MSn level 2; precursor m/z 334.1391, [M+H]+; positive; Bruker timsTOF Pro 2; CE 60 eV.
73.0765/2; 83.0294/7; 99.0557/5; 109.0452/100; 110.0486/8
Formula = C17H20FN3OS
Precursor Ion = C17H21FN3OS+
Groups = tertiary amine, urea, benzene ring, thiophene, aryl fluoride
Smiles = O=C(NCCN1CCc2sccc2C1)NCc1ccc(F)cc1
